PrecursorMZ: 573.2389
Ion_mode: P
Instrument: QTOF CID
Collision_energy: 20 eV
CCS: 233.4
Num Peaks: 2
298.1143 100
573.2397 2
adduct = [2M+Na]+
formula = C12H16F3N3O
rdbe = 5
